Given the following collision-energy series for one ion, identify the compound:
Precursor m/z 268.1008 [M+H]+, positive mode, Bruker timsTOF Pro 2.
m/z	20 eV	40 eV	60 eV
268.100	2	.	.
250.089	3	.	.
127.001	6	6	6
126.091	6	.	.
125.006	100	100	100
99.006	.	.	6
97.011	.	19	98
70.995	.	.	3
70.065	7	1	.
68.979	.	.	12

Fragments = 125.006 C6H5OS+; 97.011 C5H5S+
Formula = C13H17NO3S
Smiles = Cc1cscc1C(=O)N(CC(C)C(=O)O)C1CC1
